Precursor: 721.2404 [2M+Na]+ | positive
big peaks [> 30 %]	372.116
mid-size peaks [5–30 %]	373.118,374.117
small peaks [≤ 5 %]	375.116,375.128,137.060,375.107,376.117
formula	C17H20FN3O2S
instrument	Bruker timsTOF Pro 2
collision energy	20 eV
ccs	267.3
